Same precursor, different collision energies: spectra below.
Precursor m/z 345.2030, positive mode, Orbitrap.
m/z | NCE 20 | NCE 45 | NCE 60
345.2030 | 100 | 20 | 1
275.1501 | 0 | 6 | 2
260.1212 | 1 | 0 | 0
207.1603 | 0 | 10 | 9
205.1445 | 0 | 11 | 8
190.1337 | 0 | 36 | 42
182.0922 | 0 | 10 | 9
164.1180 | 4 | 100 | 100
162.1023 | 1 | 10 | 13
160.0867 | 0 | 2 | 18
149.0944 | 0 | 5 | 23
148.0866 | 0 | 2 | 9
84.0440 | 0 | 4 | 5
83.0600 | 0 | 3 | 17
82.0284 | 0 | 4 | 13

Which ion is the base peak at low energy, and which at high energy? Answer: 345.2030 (C17H25N6O2+) and 164.1180 (C9H14N3+), respectively.
adduct	[M+H]+
fragments	207.1603 C11H19N4+; 205.1445 C11H17N4+; 190.1337 C11H16N3+; 164.1180 C9H14N3+; 162.1023 C9H12N3+; 160.0867 C9H10N3+; 149.0944 C8H11N3+; 83.0600 C4H7N2+
formula	C17H24N6O2
smiles	CCc1c(C)ncnc1N1CCN(c2cc(=O)n(C)c(=O)n2C)CC1
